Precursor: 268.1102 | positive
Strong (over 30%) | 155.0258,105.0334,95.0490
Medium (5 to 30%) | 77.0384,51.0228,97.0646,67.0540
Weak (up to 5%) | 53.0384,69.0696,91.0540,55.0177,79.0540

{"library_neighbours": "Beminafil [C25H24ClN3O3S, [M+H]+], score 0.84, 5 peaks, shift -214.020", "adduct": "[M+H]+", "candidate_formulas": "C14H18ClNO2 (+1.2 ppm), C13H18NO3P (+1.8 ppm), C10H16F3N3S (+4.6 ppm); 10 CHNOPSFCl formulas within 5 ppm", "formula": "C14H18ClNO2", "precursor_ion": "C14H19ClNO2+", "diagnostic_ions": "91.0540 = benzyl/tropylium, 77.0384 = phenyl", "groups": "amide, methoxy, benzene ring, aryl chloride", "smiles": "COc1ccc(CNC(=O)C2CC2(C)C)cc1Cl", "name": "(1S)-N-[(3-chloro-4-methoxyphenyl)methyl]-2,2-dimethylcyclopropane-1-carboxamide", "instrument": "Orbitrap ID-X", "collision_energy": "NCE 60%"}
